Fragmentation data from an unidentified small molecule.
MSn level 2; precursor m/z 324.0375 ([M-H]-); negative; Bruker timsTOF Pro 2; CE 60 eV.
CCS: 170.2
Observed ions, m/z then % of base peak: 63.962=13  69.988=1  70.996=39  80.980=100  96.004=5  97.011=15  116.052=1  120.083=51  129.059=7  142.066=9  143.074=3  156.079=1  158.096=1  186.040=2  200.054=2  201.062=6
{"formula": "C14H15NO4S2", "smiles": "c1c(S(=O)(=O)Nc2ccccc2CC)sc(C(=O)O)c1C"}
